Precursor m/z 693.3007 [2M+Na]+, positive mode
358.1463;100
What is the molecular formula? C18H25NO3S. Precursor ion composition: C36H50N2NaO6S2+. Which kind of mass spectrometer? Bruker timsTOF Pro 2. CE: 60 eV. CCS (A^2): 271.6.
